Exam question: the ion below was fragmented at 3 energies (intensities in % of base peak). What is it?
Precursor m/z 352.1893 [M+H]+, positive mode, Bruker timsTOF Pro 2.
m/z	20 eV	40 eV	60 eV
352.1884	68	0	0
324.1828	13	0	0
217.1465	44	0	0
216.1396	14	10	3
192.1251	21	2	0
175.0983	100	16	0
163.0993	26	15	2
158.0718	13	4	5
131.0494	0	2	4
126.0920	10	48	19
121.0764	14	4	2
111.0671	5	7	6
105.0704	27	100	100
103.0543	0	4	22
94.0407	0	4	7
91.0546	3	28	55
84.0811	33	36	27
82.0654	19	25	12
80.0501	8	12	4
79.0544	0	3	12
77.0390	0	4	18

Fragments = 216.1396 C14H18NO+, 126.0920 C7H12NO+, 121.0764 C7H9N2+, 105.0704 C8H9+, 103.0543 C8H7+, 91.0546 C7H7+, 84.0811 C5H10N+, 82.0654 C5H8N+
Formula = C18H21N7O
Smiles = O=C(CCc1ccccc1)N1CCC(Nc2ccc3nnnn3n2)CC1
Name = 3-phenyl-1-[4-({[1,2,3,4]tetrazolo[1,5-b]pyridazin-6-yl}amino)piperidin-1-yl]propan-1-one
